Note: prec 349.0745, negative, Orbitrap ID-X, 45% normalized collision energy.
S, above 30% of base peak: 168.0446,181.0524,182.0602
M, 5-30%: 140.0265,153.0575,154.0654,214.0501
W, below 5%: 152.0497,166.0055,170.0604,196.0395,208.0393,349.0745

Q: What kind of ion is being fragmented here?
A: [M-H]-
Q: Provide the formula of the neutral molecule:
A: C20H15ClN2O2
Q: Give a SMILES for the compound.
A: Cc1cc(Cl)ccc1NC(=O)CN1C(=O)c2cccc3cccc1c23
